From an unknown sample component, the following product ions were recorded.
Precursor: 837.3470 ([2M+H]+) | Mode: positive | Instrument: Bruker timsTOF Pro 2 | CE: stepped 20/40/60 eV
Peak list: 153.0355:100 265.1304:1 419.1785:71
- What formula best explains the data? C22H24F2N2O4
- Substructures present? amide; methoxy; benzene ring; piperazine; aryl fluoride
- Which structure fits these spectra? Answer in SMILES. COc1ccc(C(=O)N2CC(C)N(C(=O)c3ccc(OC)cc3F)C(C)C2)c(F)c1
- Compound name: 1,4-bis(2-fluoro-4-methoxybenzoyl)-2,6-dimethylpiperazine
